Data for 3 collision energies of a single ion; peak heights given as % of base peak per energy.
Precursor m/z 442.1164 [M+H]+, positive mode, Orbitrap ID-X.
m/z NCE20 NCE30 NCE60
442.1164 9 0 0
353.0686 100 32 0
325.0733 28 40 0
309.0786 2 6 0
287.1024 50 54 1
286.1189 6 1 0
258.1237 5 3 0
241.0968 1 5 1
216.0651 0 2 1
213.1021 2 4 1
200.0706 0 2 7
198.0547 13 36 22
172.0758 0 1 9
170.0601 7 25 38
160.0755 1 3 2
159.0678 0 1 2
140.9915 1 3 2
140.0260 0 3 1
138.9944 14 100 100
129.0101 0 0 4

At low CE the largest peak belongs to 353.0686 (C19H14ClN2O3+); by high CE, 138.9944 (C7H4ClO+) is largest.
1. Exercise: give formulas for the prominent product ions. 353.0686 C19H14ClN2O3+, 325.0733 C18H14ClN2O2+, 287.1024 C15H15N2O4+, 198.0547 C12H8NO2+, 170.0601 C11H8NO+, 138.9944 C7H4ClO+
2. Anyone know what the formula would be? C22H20ClN3O5
3. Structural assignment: CC(NC(=O)C(Cc1cc(=O)[nH]c2ccccc12)NC(=O)c1ccc(Cl)cc1)C(=O)O
